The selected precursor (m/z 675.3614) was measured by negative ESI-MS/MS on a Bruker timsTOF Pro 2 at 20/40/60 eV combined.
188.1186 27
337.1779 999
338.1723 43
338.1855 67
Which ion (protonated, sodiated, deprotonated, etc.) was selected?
[2M-H]-
Which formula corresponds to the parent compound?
C18H22N6O
Calculated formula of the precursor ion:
C36H43N12O2-
Main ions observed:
337.1779 C18H21N6O-
Identify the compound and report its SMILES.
Cc1nnccc1C(=O)N1CC(c2nc(C3CC3)n[nH]2)C(C2CC2)C1
